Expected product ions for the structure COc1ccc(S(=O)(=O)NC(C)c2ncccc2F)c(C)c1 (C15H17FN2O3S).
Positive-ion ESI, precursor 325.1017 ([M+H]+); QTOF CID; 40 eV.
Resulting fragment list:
x <- c(77.0394, 91.0549, 96.0251, 104.0503, 106.0420, 121.0654, 124.0564, 137.0603, 185.0272)
i <- c(0.09, 0.20, 0.02, 0.02, 0.03, 0.66, 1.00, 0.11, 0.03)
ion <- c(NA, NA, "C5H3FN+", NA, NA, NA, "C7H7FN+", NA, "C8H9O3S+")
